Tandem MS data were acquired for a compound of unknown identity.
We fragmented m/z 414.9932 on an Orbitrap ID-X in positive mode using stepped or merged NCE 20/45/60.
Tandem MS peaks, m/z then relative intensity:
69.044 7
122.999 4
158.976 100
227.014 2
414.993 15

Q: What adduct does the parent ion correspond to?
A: [M+H]+
Q: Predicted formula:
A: C18H14Cl4N2O
Q: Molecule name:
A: Isoconazole
Q: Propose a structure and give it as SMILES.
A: Clc1ccc(C(Cn2ccnc2)OCc2c(Cl)cccc2Cl)c(Cl)c1
